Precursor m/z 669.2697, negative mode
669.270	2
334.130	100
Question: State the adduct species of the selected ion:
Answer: [2M-H]-
Question: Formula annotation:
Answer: C18H17N5O2
Question: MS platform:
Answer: Bruker timsTOF Pro 2
Question: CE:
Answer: 20 eV
Question: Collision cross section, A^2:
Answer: 255.8
